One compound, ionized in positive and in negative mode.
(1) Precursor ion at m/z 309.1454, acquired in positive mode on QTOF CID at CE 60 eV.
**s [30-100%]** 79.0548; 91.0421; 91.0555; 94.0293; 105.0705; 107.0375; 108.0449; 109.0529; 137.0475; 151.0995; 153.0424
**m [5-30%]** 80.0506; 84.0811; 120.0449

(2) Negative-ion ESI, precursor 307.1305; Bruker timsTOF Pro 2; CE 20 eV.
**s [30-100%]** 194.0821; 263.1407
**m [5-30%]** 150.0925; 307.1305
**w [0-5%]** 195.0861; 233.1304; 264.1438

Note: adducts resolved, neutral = 308.1381 from 309.1454 as [M+H]+, 308.1378 from 307.1305 as [M-H]-.
1. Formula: C15H20N2O5
2. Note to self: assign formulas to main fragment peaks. from the [M+H]+ precursor, 151.0995 C9H13NO+, 137.0475 C7H7NO2+, 109.0529 C6H7NO+, 108.0449 C6H6NO+, 94.0293 C5H4NO+
3. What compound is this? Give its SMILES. CC(C)Cc1cc(C(=O)N2CCOCC2C(=O)O)cc(O)n1
